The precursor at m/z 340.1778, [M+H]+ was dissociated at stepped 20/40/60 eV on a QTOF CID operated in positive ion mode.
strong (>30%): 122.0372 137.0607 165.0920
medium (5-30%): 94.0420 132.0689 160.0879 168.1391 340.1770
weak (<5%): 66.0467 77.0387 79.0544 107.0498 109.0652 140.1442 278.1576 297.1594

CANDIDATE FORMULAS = C18H21N5O2 (+2.9 ppm), C10H26ClN9S (-4.5 ppm), C15H25ClF3N3 (+4.8 ppm), C15H25N5O2S (-7.0 ppm); 32 CHNOPSFCl formulas within 10 ppm
FORMULA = C18H21N5O2
FRAGMENTS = 165.0920 C10H13O2+; 137.0607 C8H9O2+; 109.0652 C7H9O+; 77.0387 C6H5+
DIAGNOSTIC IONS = 107.0498 = hydroxybenzyl, 77.0387 = phenyl
GROUPS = methoxy; aniline nitrogen; benzene ring
SMILES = CCOc1cc(CNc2cccc(-n3nnnc3C)c2)ccc1OC
NAME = N-[(3-ethoxy-4-methoxyphenyl)methyl]-3-(5-methyl-1H-1,2,3,4-tetrazol-1-yl)aniline
